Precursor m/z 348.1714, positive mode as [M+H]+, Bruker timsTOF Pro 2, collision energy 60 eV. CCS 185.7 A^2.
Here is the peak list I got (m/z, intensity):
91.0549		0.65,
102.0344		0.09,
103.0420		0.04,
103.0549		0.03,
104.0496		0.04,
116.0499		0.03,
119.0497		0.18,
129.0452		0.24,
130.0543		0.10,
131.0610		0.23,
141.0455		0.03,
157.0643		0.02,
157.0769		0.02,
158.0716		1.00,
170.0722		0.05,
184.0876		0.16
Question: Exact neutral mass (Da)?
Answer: 347.1634
Question: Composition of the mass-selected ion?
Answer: C21H22N3O2+
Question: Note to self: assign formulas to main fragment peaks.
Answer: 158.0716 C9H8N3+; 131.0610 C8H7N2+; 129.0452 C8H5N2+; 119.0497 C8H7O+; 91.0549 C7H7+
Question: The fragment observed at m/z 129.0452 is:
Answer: C8H5N2+
Question: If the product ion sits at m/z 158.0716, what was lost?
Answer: C12H14O2
Question: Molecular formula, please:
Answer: C21H21N3O2
Question: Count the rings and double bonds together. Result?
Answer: 13
Question: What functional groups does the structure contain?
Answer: ester; aniline nitrogen; benzene ring; piperidine
Question: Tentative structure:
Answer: Cc1ccccc1C(=O)OC1CCN(c2nncc3ccccc23)CC1
Question: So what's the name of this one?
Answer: 1-(phthalazin-1-yl)piperidin-4-yl 2-methylbenzoate
